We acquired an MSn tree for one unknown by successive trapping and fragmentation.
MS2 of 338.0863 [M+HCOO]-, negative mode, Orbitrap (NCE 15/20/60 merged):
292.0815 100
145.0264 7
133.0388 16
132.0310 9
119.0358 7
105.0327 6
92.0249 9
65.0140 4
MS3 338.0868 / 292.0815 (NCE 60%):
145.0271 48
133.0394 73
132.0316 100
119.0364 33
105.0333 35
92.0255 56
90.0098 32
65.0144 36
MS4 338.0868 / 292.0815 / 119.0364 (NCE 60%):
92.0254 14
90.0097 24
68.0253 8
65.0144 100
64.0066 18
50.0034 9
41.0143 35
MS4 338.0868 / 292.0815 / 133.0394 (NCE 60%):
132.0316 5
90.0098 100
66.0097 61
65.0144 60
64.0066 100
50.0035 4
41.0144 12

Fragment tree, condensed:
C14H11F3N5O2-, minus CH2O2 gives C13H9F3N5-, minus C8H6F3N gives C5H3N4-
C14H11F3N5O2-, minus CH2O2 gives C13H9F3N5-, minus C8H6F3 gives C5H3N5-
- Candidate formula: C13H10F3N5
- Write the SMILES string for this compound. FC(F)(F)c1cccc(CNc2ncnc3[nH]ncc23)c1
